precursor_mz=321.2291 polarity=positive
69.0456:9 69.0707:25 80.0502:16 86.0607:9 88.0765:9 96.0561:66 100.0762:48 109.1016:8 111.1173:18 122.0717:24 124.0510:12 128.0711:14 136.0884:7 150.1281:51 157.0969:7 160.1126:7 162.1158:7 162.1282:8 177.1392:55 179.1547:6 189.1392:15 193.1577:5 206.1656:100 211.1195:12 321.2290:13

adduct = [M+H]+
neutral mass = 320.2212
formula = C17H28N4O2
precursor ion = C17H29N4O2+
rdbe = 6
smiles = CC1CCC(Nc2cnn(CC(=O)N3CCOCC3)c2)C(C)C1
instrument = Bruker timsTOF Pro 2
collision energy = 40 eV
ccs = 189.1
